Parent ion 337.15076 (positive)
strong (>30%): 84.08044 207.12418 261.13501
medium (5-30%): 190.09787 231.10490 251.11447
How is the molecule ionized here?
[M+H]+
Deduce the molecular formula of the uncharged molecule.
C15H20N4O5
Which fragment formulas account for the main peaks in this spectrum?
261.13501 C13H17N4O2+, 207.12418 C10H15N4O+, 84.08044 C5H10N+
Functional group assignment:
carboxylic acid, amide, methoxy, piperidine
Structure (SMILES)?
COCCC(=O)N1CCC(NC(=O)c2cnc(C(=O)O)cn2)CC1
MS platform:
Orbitrap ID-X
Which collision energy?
NCE 30
